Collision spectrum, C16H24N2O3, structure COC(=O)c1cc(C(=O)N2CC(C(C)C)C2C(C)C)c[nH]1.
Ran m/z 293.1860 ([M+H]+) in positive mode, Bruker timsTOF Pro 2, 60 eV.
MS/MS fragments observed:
over 30%: 120.008 [C6H2NO2+] | 5 to 30%: 92.014 [C5H2NO+]
